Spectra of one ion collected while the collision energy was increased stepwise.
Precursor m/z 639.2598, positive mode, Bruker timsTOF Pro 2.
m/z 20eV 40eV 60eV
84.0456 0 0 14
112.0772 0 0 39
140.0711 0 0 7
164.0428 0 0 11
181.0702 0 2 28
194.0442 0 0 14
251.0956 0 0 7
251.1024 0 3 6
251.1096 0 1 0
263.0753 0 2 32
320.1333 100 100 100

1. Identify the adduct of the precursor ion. [2M+H]+
2. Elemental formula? C12H16F3N5O2
3. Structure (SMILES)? CCN1CC(C(=O)NCC(n2cncn2)C(F)(F)F)CC1=O
